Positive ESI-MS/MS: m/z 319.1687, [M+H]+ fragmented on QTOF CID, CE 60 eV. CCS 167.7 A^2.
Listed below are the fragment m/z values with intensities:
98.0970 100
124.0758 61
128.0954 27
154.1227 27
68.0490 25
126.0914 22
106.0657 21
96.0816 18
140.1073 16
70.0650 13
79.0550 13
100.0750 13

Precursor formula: C14H27N2O4S+. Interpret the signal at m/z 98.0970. C6H12N+. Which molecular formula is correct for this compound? C14H26N2O4S. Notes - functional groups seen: amide; tertiary amine; morpholine; pyrrolidine. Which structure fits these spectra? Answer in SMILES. CCC1CN(C(=O)C(C)S(C)(=O)=O)CC1N1CCOCC1.
